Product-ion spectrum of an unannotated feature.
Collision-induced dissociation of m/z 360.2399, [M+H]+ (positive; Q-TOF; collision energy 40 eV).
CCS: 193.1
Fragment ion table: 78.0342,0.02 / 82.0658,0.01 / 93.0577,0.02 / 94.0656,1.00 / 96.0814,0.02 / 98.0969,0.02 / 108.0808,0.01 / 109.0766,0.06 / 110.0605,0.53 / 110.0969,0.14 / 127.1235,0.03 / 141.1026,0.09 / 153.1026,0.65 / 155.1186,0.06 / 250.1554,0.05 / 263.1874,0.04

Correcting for [M+H]+, the parent compound comes out at 360.2399 - 1.0073 = 359.2326 Da.
Candidates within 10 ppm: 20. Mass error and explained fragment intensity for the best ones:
C19H29N5O2 +1.4 ppm, 100%
C17H34N3O3P -3.2 ppm, 98%
C14H30ClN9 +3.8 ppm, 99%
C17H28F3N5 +8.2 ppm, 100%
C14H27F2N9 -8.7 ppm, 98%
Explained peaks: C19H29N5O2 ties C17H28F3N5. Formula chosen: C19H29N5O2 (+1.4 ppm, RDBE 8).
MS2 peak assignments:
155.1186 C8H15N2O+, loss of C11H15N3O
153.1026 C8H13N2O+, loss of C11H17N3O
141.1026 C7H13N2O+, loss of C12H17N3O
110.0969 C7H12N+, loss of C12H18N4O2
110.0605 C6H8NO+, loss of C13H22N4O
109.0766 C6H9N2+, loss of C13H21N3O2
94.0656 C6H8N+, loss of C13H22N4O2
Observed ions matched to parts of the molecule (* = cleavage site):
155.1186 *CN1CCC(CNC(*)=O)CC1
141.1026 *C(=O)NCC1CCN(*)CC1
110.0969 *CC1CCN(C*)CC1
110.0605 *Cc1nc(C)c(C)o1
These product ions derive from N(CC1CCN(Cc2nc(C)c(C)o2)CC1)C(=O)NCc1ccn(C)c1, molecular formula C19H29N5O2.
